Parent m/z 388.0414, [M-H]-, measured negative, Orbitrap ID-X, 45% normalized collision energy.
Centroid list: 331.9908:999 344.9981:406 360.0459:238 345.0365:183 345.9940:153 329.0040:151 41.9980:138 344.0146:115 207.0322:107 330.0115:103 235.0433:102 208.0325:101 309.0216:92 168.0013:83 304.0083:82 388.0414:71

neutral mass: 389.0498
precursor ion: C19H13Cl2FN3O-
fragments: 360.0459 C18H13Cl2FN3-, 345.0365 C18H12Cl2FN2-, 344.9981 C17H8Cl2FN2O-, 329.0040 C17H8Cl2FN2-, 41.9980 CNO-
neutral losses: CO (carbon monoxide) to 360.0459; CHNO (isocyanic acid) to 345.0365
diagnostic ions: 41.9980 = cyanate
formula: C19H14Cl2FN3O
rdbe: 13
class: Harmala alkaloids
groups: lactam, secondary amine, benzene ring, indole, aryl fluoride, aryl chloride
smiles: CC1Cc2c([nH]c3cc(Cl)c(F)cc23)C2(N1)C(=O)Nc1ccc(Cl)cc12
name: Cipargamin
